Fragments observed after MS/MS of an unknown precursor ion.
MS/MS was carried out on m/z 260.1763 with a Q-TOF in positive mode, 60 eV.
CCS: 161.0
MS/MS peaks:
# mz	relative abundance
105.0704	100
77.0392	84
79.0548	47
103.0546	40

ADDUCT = [M+H]+
NEUTRAL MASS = 259.1685
DIAGNOSTIC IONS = 77.0392 = phenyl
FORMULA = C15H21N3O
RDBE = 7
GROUPS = tertiary amine; benzene ring
SMILES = CCc1nc(CN(CC)Cc2ccccc2C)no1
